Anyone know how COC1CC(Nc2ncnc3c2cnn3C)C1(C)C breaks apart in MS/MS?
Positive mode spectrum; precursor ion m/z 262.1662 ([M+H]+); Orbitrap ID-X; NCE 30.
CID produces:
+++ (over 30%): m/z 81.069 [C6H9+]
++ (5 to 30%): m/z 79.054 [C6H7+] 113.096 [C7H13O+] 150.077 [C6H8N5+] 230.140 [C12H16N5+] 262.166 [C13H20N5O+]
+ (up to 5%): m/z 55.054 [C4H7+] 176.093 [C8H10N5+]
